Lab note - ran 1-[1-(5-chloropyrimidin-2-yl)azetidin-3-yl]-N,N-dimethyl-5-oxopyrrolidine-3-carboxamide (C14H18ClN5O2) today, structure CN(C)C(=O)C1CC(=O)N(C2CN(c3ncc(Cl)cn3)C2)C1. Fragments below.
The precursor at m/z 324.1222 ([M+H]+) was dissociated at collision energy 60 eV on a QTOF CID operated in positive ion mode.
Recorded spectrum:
# Tall (> 30 %)
168.033 [C7H7ClN3+] 142.017 [C5H5ClN3+] 112.991 [C4H2ClN2+]
# Medium (5–30 %)
115.006 [C4H4ClN2+] 85.980 180.033 [C8H7ClN3+] 107.048 [C7H7O+] 133.064 141.022 [C6H6ClN2+] 140.071 [C7H10NO2+] 167.026 72.044 [C3H6NO+] 132.057 [C7H6N3+]
# Short (≤ 5 %)
122.061 [C7H8NO+] 99.996 156.033 [C6H7ClN3+] 129.009 94.065 [C6H8N+] 140.002 [C5H3ClN3+] 112.076 [C6H10NO+]
CCS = 166.6
